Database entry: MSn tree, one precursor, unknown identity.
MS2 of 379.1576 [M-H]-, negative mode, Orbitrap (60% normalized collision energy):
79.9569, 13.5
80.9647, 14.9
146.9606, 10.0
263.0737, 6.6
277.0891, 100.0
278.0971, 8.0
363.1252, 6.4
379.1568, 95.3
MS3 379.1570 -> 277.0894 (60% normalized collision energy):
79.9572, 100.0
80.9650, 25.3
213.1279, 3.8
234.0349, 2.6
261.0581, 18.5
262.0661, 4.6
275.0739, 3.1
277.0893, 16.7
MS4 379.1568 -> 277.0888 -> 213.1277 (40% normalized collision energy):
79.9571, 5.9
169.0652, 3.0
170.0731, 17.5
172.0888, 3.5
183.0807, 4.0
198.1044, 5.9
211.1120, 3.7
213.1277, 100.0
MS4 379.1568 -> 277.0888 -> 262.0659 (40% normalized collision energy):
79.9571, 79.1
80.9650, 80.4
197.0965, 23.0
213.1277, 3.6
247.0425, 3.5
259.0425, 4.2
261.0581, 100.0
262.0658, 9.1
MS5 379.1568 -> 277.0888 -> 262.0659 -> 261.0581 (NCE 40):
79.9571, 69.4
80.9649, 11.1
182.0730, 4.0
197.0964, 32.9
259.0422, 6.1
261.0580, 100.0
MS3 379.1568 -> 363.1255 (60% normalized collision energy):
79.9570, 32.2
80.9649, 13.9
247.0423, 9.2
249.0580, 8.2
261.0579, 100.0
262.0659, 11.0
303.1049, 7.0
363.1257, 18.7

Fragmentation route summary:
C20H27O5S- -(C5H10O2)-> C15H17O3S- -(CH3)-> C14H14O3S- -(H)-> C14H13O3S-
C20H27O5S- -(CH4)-> C19H23O5S-
Formula: C20H28O5S
Smiles: CC(C)c1cc2c(cc1S(=O)(=O)O)C1(C)CCCC(C)(C(=O)O)C1CC2
Name: Ecabet
